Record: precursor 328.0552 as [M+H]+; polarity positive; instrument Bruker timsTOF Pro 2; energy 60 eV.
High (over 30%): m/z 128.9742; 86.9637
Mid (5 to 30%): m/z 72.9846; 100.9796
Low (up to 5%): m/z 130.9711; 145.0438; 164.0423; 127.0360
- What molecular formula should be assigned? C15H12ClF2NO3
- In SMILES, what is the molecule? O=C(c1ccoc1Cl)N1CC(O)CC1c1ccc(F)c(F)c1
